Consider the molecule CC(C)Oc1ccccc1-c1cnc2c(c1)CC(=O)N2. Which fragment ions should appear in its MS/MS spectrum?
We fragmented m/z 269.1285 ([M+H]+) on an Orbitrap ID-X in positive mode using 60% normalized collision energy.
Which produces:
tall (>30%): m/z 154.0651 197.0710 199.0867 182.0602 225.0662
medium (5-30%): m/z 145.0647 171.0919 146.0600
